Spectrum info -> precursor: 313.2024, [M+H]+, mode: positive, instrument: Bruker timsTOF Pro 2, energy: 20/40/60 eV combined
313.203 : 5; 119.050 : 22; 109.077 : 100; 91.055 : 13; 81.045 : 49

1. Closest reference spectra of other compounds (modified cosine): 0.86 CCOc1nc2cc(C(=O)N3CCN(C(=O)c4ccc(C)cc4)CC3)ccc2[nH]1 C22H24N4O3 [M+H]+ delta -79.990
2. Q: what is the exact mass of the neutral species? 312.1950
3. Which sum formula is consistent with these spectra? C18H24N4O
4. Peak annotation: 119.050 C8H7O+, 109.077 C6H9N2+, 81.045 C4H5N2+
5. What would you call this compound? 1-[(1-ethyl-1H-pyrazol-5-yl)methyl]-4-(4-methylbenzoyl)piperazine
6. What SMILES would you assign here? c1cc(C(=O)N2CCN(Cc3ccnn3CC)CC2)ccc1C
